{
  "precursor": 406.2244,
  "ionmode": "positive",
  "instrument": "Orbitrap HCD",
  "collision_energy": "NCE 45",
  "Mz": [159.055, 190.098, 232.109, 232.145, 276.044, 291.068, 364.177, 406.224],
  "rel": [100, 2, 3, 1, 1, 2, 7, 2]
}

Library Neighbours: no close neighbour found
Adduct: [M+H]+
Formula: C23H27N5O2
Neutral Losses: C3H6 (propene) to 364.177
Class: Organoheterocyclic compounds > Piperidines > N-acylpiperidines
Smiles: Cc1nc2ccc(C(=O)N3CCC4(CC3)CC(=O)c3c(cnn3C(C)C)C4)cc2[nH]1
